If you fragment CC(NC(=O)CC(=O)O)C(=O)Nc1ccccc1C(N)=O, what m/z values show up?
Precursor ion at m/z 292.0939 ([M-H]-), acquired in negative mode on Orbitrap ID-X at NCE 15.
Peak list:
intense | 230.093
moderate | 248.103; 188.083
faint | 206.093; 135.057
